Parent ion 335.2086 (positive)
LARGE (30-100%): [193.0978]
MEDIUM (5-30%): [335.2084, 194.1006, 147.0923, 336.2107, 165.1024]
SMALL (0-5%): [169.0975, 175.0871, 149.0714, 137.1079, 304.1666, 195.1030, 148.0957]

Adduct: [M+H]+
Formula: C17H26N4O3
Smiles: CNC(=O)C1CCCN(C(=O)c2cn(C)nc2C2CCOCC2)C1
Instrument: Bruker timsTOF Pro 2
Collision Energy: 20 eV
Ccs: 182.1
